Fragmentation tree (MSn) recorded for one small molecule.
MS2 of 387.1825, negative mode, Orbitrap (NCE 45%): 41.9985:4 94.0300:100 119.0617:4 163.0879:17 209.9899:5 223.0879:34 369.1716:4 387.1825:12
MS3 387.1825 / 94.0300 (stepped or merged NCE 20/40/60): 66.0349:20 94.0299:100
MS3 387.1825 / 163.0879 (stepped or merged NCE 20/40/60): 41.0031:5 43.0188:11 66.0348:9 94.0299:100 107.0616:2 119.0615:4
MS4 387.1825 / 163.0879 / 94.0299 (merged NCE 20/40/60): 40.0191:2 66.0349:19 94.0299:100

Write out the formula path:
C23H23N4O2-, minus C14H12N2O gives C9H11N2O-
Which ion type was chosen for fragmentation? [M-H]-
From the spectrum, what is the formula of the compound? C23H24N4O2
Molecular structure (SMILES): Cc1ccc(Cc2ccccn2)cc1NC(=O)c1cncc(N2CCOCC2)c1
